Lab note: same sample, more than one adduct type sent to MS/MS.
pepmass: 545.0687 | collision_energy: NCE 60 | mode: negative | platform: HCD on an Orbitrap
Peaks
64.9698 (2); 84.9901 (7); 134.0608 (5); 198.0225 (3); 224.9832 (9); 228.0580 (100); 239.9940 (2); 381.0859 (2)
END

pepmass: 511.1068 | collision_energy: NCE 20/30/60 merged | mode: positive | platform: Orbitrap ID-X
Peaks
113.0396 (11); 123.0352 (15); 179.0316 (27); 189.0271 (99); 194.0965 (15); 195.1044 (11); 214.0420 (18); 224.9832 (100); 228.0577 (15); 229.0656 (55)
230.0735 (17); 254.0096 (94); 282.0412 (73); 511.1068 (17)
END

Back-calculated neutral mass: 510.0993 from 545.0687 as [M+Cl]-; 510.0995 from 511.1068 as [M+H]+.
{"formula": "C24H22ClF3N2O3S", "fragments": "from the [M+H]+ precursor, 282.0412 C10H11F3NO3S+; 254.0096 C8H7F3NO3S+; 230.0735 C14H13ClN+; 224.9832 C7H4F3O3S+; 214.0420 C13H9ClN+", "smiles": "O=S(=O)(NCCCN1c2ccccc2CCc2ccc(Cl)cc21)c1ccc(OC(F)(F)F)cc1", "name": "RTC-5"}
